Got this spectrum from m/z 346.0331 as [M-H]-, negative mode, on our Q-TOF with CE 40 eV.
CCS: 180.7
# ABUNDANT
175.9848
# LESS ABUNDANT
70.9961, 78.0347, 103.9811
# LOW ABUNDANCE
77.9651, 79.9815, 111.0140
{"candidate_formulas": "C15H13N3O3S2 (+1.6 ppm), C7H10Cl2F3N9 (+4.5 ppm), C8H13F3N5O3PS (-7.2 ppm); 111 CHNOPSFCl formulas within 10 ppm", "formula": "C15H13N3O3S2", "fragments": "175.9848 C5H6NO2S2-", "smiles": "Cc1cc(S(N)(=O)=O)sc1C(=O)Nc1ccc2ncccc2c1"}
